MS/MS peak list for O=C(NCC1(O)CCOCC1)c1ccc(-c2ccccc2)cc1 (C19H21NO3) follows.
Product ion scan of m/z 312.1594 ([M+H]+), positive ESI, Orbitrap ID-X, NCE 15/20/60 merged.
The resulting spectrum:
Mass: 312.1597 294.1493 264.1386 198.0915 181.0647 171.0803 153.0695 152.0618 97.0646 96.0806 79.0539 69.0695
intensity: 5 100 10 3 87 4 41 10 26 6 2 3
